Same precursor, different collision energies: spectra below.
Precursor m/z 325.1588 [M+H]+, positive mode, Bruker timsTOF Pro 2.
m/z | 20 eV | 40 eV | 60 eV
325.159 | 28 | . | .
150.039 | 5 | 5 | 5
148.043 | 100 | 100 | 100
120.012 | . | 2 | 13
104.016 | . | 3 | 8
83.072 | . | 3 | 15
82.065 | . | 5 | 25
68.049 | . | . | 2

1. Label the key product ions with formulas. 148.043 C5H10NO2S+, 120.012 C3H6NO2S+, 83.072 C5H9N+, 82.065 C5H8N+
2. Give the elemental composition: C16H24N2O3S
3. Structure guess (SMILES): Cc1cccc(C(C)C)c1NC(=O)CN1CCS(=O)(=O)CC1
